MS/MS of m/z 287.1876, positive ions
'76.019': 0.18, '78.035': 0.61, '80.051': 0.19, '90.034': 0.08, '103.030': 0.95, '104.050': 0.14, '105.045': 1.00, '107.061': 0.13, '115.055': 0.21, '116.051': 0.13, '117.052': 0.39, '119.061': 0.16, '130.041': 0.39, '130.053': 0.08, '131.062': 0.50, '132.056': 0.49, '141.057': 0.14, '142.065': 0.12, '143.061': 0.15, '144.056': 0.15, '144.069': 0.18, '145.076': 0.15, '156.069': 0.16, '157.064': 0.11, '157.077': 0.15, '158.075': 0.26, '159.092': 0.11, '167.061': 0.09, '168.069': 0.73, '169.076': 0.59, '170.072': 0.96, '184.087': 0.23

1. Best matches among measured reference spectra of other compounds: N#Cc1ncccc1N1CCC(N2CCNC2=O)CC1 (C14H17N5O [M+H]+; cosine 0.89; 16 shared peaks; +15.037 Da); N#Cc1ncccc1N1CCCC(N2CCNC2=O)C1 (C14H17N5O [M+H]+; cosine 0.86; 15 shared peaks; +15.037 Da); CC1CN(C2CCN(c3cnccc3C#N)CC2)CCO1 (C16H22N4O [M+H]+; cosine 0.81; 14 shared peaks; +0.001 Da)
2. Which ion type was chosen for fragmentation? [M+H]+
3. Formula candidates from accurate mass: C16H22N4O (+3.4 ppm), C11H22F4N4 (+7.9 ppm), C13H26N4OS (-8.4 ppm); 11 CHNOPSFCl formulas within 10 ppm
4. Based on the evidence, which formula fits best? C16H22N4O
5. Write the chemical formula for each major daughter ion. 170.072 C10H8N3+, 169.076 C11H9N2+, 168.069 C11H8N2+, 132.056 C7H6N3+, 131.062 C8H7N2+, 105.045 C6H5N2+, 103.030 C6H3N2+, 78.035 C5H4N+
6. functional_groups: tertiary amine, nitrile, pyridine, piperidine, morpholine
7. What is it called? 3-[4-(2-methylmorpholin-4-yl)piperidin-1-yl]pyridine-2-carbonitrile
8. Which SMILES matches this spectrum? CC1CN(C2CCN(c3cccnc3C#N)CC2)CCO1
9. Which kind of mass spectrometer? Bruker timsTOF Pro 2
10. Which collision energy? 60 eV
11. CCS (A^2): 163.0
